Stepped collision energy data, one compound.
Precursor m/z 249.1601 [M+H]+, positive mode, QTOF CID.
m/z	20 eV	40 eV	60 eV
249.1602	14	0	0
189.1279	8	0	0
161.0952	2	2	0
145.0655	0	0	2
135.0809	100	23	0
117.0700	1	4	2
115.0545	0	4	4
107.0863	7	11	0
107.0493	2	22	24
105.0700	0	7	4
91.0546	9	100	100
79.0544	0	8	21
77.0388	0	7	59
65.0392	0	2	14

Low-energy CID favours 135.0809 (C9H11O+), whereas high-energy CID favours 91.0546 (C7H7+).
1. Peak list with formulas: 135.0809 C9H11O+; 107.0863 C8H11+; 107.0493 C7H7O+; 91.0546 C7H7+; 79.0544 C6H7+; 77.0388 C6H5+; 65.0392 C5H5+
2. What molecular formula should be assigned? C14H20N2O2
3. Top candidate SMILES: C=C(C)CNC(=O)NCc1ccccc1OCC
4. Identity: 1-[(2-ethoxyphenyl)methyl]-3-(2-methylprop-2-en-1-yl)urea
